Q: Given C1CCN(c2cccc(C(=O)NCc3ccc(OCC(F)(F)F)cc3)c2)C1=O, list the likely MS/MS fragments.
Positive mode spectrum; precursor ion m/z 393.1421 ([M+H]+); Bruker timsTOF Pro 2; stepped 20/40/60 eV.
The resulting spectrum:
78.0466 | 3; 107.0495 | 9; 160.0760 | 2; 188.0712 | 15; 189.0528 | 100; 217.0980 | 2; 393.1431 | 9
